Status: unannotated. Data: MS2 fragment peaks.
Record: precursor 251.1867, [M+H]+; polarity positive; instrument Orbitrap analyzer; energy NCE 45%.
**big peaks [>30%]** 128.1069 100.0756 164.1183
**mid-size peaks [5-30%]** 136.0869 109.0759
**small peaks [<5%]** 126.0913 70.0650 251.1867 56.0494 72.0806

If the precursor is [M+H]+, then M = 251.1867 - 1.0073 = 250.1794 Da.
We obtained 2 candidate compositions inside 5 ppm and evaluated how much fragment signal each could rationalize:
C13H22N4O +0.2 ppm, 100%
C10H23FN4O2 -4.3 ppm, 68%
Assigned: C13H22N4O; ppm error +0.2; rings + double bonds 5.
How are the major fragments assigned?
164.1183 C9H14N3+, loss of morpholine (C4H9NO)
136.0869 C7H10N3+, loss of C6H13NO
128.1069 C7H14NO+, loss of C6H9N3
126.0913 C7H12NO+, loss of C6H11N3
109.0759 C6H9N2+, loss of C7H14N2O
100.0756 C5H10NO+, loss of C8H13N3; methylene-morpholinium
Pretty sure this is Cc1cc(NCCCN2CCOCC2)nc(C)n1 - formula checks out as C13H22N4O.
